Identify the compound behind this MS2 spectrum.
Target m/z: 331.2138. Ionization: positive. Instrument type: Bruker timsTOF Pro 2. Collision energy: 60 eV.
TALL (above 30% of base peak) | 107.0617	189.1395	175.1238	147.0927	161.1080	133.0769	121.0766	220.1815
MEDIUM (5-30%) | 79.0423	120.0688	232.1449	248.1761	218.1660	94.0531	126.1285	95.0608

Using [M+H]+, the arithmetic 331.2138 - 1.0073 gives 330.2065 Da for M.
19 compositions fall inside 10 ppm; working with C18H26N4O2 (+2.9 ppm; RDBE 8).
Fragment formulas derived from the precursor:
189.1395 C12H17N2+, loss of C6H10N2O2
175.1238 C11H15N2+, loss of C7H12N2O2
161.1080 C10H13N2+, loss of C8H14N2O2
147.0927 C9H11N2+, loss of C9H16N2O2
107.0617 C6H7N2+, loss of C12H20N2O2
Best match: (2R)-N-methyl-5-oxo-N-{2-[1-(pyridin-4-yl)piperidin-4-yl]ethyl}pyrrolidine-2-carboxamide (C18H26N4O2), SMILES CN(CCC1CCN(c2ccncc2)CC1)C(=O)C1CCC(=O)N1
WARNING: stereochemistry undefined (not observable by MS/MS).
